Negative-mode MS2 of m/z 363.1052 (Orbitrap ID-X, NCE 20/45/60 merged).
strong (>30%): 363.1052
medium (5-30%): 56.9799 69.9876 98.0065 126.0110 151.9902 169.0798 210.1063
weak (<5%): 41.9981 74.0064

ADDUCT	[M-H]-
CANDIDATE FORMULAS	C17H21ClN4OS (0.0 ppm), C10H20F3N4O5P (+0.4 ppm), C11H22F2N2O7S (+2.5 ppm), C18H22ClN2O2P (+4.8 ppm); 62 CHNOPSFCl formulas within 5 ppm
FORMULA	C17H21ClN4OS
SMILES	Cc1nc(CN2CCCN(C(=O)Nc3cccc(Cl)c3)CC2)cs1
